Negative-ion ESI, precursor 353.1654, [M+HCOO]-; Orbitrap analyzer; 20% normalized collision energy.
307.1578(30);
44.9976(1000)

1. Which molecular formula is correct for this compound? C15H24N4OS
2. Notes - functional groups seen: amide; thioether; pyrrolidine; pyrimidine
3. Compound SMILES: CSc1nc(C)cc(N2CCC(C(=O)NC(C)(C)C)C2)n1
